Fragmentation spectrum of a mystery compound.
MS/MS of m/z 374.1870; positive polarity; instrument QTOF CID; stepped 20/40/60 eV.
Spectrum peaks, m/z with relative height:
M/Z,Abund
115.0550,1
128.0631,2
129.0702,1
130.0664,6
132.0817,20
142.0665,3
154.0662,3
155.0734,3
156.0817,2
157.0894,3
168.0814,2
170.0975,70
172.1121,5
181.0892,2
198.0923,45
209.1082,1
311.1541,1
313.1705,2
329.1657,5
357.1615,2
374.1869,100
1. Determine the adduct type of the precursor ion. [M+H]+
2. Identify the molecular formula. C23H23N3O2
3. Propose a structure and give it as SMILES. Cc1nc2ccccc2c(C)c1CC(=O)N1Cc2ccccc2CC1C(N)=O
4. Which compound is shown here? 2-[2-(2,4-dimethylquinolin-3-yl)acetyl]-1,2,3,4-tetrahydroisoquinoline-3-carboxamide
